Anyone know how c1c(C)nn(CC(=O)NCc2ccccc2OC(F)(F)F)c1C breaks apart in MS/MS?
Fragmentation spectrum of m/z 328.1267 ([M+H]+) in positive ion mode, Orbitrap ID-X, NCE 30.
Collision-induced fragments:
- 328.1265;49 C15H17F3N3O2+
- 283.1056;22
- 175.0366;100 C8H6F3O+
- 137.0709;52 C7H9N2O+
- 135.0442;4 C8H7O2+
- 121.0762;5 C7H9N2+
- 109.0760;40 C6H9N2+
- 109.0448;17
- 97.0761;4 C5H9N2+
